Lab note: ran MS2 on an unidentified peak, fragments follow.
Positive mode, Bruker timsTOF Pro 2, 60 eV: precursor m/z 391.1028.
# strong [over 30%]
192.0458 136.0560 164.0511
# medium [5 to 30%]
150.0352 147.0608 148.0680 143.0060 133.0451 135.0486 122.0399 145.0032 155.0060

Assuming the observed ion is [M+H]+, M is 391.1028 - 1.0073 = 390.0955 Da.
Even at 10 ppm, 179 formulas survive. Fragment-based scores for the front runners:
C16H18F3N2O4P -0.3 ppm, 100%
C15H14F4N4O4 +1.0 ppm, 100%
C13H11FN10O4 +1.7 ppm, 100%
C20H17ClF2N2O2 +2.2 ppm, 100%
Although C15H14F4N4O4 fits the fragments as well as C20H17ClF2N2O2 does, the formula is C20H17ClF2N2O2 (+2.2 ppm, RDBE 12).
Fragment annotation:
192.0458 C10H7FNO2+, loss of C10H11ClFN
164.0511 C9H7FNO+, loss of C11H11ClFNO
150.0352 C8H5FNO+, loss of C12H13ClFNO
147.0608 C10H8F+, loss of C10H10ClFN2O2
136.0560 C8H7FN+, loss of C12H11ClFNO2
Hence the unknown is O=C1CCc2cc(C(=O)NCC3(c4ccc(F)cc4Cl)CC3)c(F)cc2N1, corresponding to C20H17ClF2N2O2.
Caveat: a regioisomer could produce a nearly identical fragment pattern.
